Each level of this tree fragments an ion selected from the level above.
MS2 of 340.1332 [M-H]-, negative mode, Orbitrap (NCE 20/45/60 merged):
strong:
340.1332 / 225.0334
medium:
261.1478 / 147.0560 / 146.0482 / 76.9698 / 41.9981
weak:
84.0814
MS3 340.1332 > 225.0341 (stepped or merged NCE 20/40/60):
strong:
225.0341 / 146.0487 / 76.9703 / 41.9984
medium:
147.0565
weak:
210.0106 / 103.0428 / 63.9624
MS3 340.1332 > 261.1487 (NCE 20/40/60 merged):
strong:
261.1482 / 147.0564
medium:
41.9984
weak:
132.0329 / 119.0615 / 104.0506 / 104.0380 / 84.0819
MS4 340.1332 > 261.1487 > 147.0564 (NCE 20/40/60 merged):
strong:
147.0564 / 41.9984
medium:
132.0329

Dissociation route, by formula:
C15H22N3O4S- -(C6H13NO)-> C9H9N2O3S-
C15H22N3O4S- -(CH3O2S)-> C14H19N3O2- -(C6H12NO)-> C8H7N2O-
Candidate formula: C15H23N3O4S. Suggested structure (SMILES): CC1CN(C(=O)NCc2cccc(NS(C)(=O)=O)c2)CCCO1.
